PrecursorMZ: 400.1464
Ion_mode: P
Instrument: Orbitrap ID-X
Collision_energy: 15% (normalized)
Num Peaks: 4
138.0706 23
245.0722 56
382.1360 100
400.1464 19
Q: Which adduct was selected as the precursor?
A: [M+H]+
Q: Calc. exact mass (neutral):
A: 399.1394
Q: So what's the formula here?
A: C21H19F2N3O3
Q: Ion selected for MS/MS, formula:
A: C21H20F2N3O3+
Q: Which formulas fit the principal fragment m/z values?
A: 382.1360 C21H18F2N3O2+; 245.0722 C13H10FN2O2+; 138.0706 C8H9FN+
Q: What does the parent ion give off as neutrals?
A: H2O (water) to 382.1360
Q: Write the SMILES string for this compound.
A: O=C(NCc1ccc(Oc2cccnc2)c(F)c1)NCC(O)c1ccc(F)cc1
